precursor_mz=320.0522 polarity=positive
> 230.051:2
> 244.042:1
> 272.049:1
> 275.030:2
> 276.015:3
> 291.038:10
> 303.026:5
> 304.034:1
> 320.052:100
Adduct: [M+H]+
Formula: C14H13N3O2S2
Fragments: 303.026 C14H11N2O2S2+
Smiles: COc1cccc(-c2cc3nc(SC)n(N)c(=O)c3s2)c1
Instrument: Orbitrap ID-X
Collision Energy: NCE 20%
